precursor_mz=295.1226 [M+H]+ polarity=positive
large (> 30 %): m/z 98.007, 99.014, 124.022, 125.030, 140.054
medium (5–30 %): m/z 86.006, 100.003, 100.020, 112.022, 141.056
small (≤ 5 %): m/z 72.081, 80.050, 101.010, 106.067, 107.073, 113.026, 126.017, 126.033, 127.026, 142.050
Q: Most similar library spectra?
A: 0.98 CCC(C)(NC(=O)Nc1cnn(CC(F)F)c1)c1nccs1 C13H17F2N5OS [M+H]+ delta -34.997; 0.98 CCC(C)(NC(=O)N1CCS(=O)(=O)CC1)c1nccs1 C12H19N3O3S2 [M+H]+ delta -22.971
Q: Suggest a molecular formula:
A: C13H18N4O2S
Q: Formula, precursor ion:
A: C13H19N4O2S+
Q: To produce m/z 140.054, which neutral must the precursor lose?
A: C6H9N3O2
Q: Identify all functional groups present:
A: urea, thiazole
Q: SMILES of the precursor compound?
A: CCC(C)(NC(=O)Nc1c(C)noc1C)c1nccs1
Q: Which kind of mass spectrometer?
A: Bruker timsTOF Pro 2
Q: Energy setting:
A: 60 eV
Q: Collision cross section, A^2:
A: 164.4
